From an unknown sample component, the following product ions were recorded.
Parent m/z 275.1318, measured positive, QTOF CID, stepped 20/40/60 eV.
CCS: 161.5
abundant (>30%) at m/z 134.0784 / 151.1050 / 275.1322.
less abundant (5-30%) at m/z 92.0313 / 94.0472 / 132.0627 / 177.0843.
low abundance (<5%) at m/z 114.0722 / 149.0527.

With [M+H]+ as the ion type, we get M = 275.1318 - 1.0073 = 274.1245.
Searched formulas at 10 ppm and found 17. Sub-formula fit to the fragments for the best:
C11H16F2N4O2 +1.4 ppm, 100%
C8H17F3N4O3 -2.7 ppm, 88%
C6H17ClF2N8 +4.5 ppm, 88%
C11H19FN4OS -6.7 ppm, 89%
Flag: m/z 94.0472 has no C11H19FN4OS-derived formula; C11H16F2N4O2 gives C3H6F2N+.
Assigned: C11H16F2N4O2; ppm error +1.4; rings + double bonds 5.
Observed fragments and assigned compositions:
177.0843 C7H11F2N2O+, loss of C4H6N2O
151.1050 C6H13F2N2+, loss of C5H4N2O2
149.0527 C5H7F2N2O+, loss of C6H10N2O
134.0784 C6H10F2N+, loss of C5H7N3O2
132.0627 C6H8F2N+, loss of C5H9N3O2
94.0472 C3H6F2N+, loss of C8H11N3O2
92.0313 C3H4F2N+, loss of C8H13N3O2
Compound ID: 1-[1-(2,2-difluoroethyl)pyrrolidin-3-yl]-3-(3-methyl-1,2-oxazol-4-yl)urea; molecular formula C11H16F2N4O2; SMILES c1(NC(=O)NC2CCN(CC(F)F)C2)conc1C
